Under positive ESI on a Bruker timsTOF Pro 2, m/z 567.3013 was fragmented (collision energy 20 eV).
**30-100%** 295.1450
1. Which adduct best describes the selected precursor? [2M+Na]+
2. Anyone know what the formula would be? C13H24N2O2S
